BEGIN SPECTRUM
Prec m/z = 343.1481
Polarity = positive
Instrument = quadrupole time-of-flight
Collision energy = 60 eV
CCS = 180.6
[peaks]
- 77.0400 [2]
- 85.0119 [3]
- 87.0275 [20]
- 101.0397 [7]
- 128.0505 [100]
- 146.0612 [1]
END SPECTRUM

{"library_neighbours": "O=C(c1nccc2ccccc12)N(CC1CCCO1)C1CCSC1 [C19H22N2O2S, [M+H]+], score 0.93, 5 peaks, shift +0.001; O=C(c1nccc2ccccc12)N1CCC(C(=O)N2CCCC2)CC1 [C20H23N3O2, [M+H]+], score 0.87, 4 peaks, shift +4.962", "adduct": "[M+H]+", "candidate_formulas": "C11H24ClFN6OS (+1.0 ppm), C19H22N2O2S (+1.8 ppm), C13H25Cl2FN4O (+5.5 ppm), C12H19FN8OS (+6.3 ppm), C12H27N2O5PS (+8.8 ppm); 65 CHNOPSFCl formulas within 10 ppm", "formula": "C19H22N2O2S", "fragments": "128.0505 C9H6N+; 87.0275 C4H7S+; 85.0119 C4H5S+", "smiles": "O=C(c1ccc2ccccc2n1)N(CC1CCCO1)C1CCSC1"}
